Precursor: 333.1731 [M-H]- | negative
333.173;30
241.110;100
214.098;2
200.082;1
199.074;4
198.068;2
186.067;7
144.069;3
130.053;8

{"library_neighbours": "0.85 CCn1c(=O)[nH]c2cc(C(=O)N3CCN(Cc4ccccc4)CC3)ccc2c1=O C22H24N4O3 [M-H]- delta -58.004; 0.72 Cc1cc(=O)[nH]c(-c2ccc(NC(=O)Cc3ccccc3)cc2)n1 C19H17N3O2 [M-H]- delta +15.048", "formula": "C20H22N4O", "fragments": "241.110 C13H13N4O-, 199.074 C11H9N3O-, 186.067 C10H8N3O-, 130.053 C8H6N2-", "rdbe": "12", "smiles": "Cc1nc2cc(C(=O)N3CCN(Cc4ccccc4)CC3)ccc2[nH]1", "instrument": "Bruker timsTOF Pro 2", "collision_energy": "40 eV", "ccs": "194.0"}
